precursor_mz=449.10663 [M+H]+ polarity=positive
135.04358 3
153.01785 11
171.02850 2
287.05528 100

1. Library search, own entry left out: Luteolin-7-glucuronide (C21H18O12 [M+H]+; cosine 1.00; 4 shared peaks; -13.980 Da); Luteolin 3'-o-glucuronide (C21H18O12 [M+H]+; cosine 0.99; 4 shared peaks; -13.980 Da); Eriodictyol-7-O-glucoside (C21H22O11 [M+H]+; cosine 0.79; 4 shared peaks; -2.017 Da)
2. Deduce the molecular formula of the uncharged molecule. C21H20O11
3. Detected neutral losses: C6H10O5 (an anhydrohexose) to 287.05528
4. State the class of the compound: Flavonoids / Flavonoid glycosides
5. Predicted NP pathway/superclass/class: Shikimates and Phenylpropanoids; Flavonoids
6. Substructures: phenol; alcohol; glycoside; benzene ring
7. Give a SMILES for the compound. O=c1cc(-c2ccc(O)c(O)c2)oc2cc(OC3OC(CO)C(O)C(O)C3O)cc(O)c12
8. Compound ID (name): Cynaroside
9. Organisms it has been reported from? Cynara cardunculus, Olea europaea and others
10. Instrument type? Orbitrap ID-X
11. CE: stepped or merged NCE 20/30/60
